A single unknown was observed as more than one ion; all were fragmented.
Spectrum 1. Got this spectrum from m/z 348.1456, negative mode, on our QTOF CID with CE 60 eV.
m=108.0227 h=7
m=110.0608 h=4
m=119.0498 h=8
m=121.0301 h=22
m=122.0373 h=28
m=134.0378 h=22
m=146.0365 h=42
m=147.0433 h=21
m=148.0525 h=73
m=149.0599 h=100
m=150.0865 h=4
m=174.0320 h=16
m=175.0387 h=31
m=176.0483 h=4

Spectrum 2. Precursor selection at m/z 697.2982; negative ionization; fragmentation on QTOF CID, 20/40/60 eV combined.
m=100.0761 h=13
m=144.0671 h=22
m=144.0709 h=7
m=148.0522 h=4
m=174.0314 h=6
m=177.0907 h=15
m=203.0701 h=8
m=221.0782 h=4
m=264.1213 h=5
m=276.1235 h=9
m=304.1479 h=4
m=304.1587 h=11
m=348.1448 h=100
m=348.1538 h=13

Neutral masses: 349.1529 from 348.1456 as [M-H]-; 349.1527 from 697.2982 as [2M-H]-.
1. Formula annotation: C18H23NO6
2. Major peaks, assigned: from the [2M-H]- precursor, 348.1448 C18H22NO6-, 276.1235 C15H18NO4-, 177.0907 C11H13O2-, 144.0671 C6H10NO3-, 100.0761 C5H10NO-
3. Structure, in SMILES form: CCOc1cccc2c1OCC(C(=O)N1CCOC(CC(=O)O)C1)C2
